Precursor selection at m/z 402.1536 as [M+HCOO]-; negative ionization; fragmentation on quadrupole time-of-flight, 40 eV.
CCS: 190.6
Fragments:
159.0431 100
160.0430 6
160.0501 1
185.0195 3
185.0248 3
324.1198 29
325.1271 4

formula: C18H22F3NO3
smiles: COC(=O)C1(CNC(=O)Cc2ccc(C(F)(F)F)cc2)CCCCC1
